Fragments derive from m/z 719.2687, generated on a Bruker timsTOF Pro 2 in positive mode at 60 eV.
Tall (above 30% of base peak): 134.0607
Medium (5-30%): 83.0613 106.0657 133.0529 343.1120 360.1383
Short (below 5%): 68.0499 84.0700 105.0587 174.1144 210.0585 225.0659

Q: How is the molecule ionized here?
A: [2M+H]+
Q: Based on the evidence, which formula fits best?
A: C18H21N3O3S
Q: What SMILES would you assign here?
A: NC(=O)c1ccc(CNC2CCN(S(=O)(=O)c3ccccc3)C2)cc1
